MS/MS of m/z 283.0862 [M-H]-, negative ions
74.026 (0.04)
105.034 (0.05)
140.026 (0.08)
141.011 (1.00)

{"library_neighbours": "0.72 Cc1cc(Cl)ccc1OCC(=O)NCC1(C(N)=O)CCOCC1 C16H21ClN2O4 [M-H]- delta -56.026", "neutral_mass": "284.0928", "formula": "C13H17ClN2O3", "precursor_ion": "C13H16ClN2O3-", "rdbe": "6", "groups": "amide; benzene ring; aryl chloride", "smiles": "Cc1cc(Cl)ccc1OCC(=O)NC(C)CC(N)=O", "instrument": "Bruker timsTOF Pro 2", "collision_energy": "60 eV", "ccs": "166.3"}
